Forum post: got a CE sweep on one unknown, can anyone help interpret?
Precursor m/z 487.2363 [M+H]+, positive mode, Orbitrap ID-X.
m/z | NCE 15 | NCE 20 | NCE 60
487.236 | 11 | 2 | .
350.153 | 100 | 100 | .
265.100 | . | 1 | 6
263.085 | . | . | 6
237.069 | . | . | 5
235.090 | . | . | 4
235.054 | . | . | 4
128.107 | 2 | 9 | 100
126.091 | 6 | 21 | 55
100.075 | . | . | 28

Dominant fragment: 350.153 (C17H24N3O3S+) at low energy, 128.107 (C7H14NO+) at high energy.
- Molecular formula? C25H34N4O4S
- Resolved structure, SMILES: C1CN(CCCn2c3c(c(SCC(=O)Nc4cc(C)ccc4OC)nc2=O)CCCC3)CCO1
